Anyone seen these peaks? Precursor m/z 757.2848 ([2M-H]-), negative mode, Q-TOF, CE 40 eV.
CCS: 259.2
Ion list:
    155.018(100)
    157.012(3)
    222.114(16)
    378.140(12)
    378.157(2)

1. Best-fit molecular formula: C19H25NO5S
2. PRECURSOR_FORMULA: C38H49N2O10S2-
3. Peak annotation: 222.114 C12H16NO3-, 155.018 C7H7O2S-
4. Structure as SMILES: Cc1ccc(S(=O)(=O)CCC(=O)N2C(C(=O)O)CC3CCCCC32)cc1
